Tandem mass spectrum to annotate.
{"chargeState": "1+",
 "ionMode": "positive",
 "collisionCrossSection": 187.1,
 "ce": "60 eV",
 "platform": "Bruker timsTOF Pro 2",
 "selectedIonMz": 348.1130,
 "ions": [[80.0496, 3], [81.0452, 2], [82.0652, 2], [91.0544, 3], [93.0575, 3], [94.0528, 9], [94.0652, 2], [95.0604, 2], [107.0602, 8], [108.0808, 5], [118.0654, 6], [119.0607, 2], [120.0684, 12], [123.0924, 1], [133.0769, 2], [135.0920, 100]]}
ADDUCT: [M+H]+
FORMULA: C15H17N5O3S
SMILES: O=c1[nH]c2ccc(S(=O)(=O)NCc3cn4c(n3)CCCC4)cc2[nH]1
